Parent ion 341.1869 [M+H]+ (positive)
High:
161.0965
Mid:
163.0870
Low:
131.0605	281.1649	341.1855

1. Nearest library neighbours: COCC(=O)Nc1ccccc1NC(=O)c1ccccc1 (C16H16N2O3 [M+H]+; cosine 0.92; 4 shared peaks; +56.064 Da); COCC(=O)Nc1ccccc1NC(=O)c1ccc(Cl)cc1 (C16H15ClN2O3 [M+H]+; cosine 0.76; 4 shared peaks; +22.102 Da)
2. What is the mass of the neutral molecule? 340.1787
3. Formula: C20H24N2O3
4. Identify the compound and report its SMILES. COCC(=O)Nc1ccccc1NC(=O)c1ccc(C(C)(C)C)cc1
5. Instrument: Bruker timsTOF Pro 2
6. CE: 20 eV
7. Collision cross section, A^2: 189.7
